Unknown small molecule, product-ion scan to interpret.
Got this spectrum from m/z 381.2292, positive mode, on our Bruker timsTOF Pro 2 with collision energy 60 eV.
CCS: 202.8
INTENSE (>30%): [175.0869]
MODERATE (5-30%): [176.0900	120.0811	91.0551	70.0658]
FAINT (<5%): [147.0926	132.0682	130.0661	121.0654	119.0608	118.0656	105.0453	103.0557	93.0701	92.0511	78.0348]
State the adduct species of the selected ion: [M+H]+
Precursor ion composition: C22H29N4O2+
Single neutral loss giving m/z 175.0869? C12H18N2O
From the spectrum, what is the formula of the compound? C22H28N4O2
Unsaturation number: 11
Molecular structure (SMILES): COc1ccccc1CN1CCN(C(=O)c2ccc(N3CCCC3)nc2)CC1
